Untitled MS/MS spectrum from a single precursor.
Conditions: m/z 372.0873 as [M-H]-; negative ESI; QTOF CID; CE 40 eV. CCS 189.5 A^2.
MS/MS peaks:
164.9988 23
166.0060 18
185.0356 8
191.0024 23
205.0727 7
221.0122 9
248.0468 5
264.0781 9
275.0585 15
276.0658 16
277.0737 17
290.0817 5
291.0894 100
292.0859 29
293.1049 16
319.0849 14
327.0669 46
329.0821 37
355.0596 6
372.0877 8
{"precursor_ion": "C17H15ClN5O3-", "fragments": "329.0821 C16H14ClN4O2-; 327.0669 C16H12ClN4O2-; 291.0894 C16H11N4O2-; 191.0024 C9H4ClN2O-; 166.0060 C8H5ClNO-", "neutral_losses": "CHNO (isocyanic acid) to 329.0821; CH3NO (formamide (or NH3 + CO)) to 327.0669", "formula": "C17H16ClN5O3", "groups": "amide, lactam, benzene ring, pyrazole, aryl chloride", "smiles": "c1c(Cl)c(C(=O)N2CCc3c(cnn3C)C2C(N)=O)cc2c1NC(=O)C2"}
